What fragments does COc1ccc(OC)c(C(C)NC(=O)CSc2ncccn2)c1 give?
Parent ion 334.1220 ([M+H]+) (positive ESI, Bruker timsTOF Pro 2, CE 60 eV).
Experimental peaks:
77.0382 51
79.0537 41
91.0543 12
103.0548 44
105.0701 55
125.0172 24
135.0453 100
150.0684 76
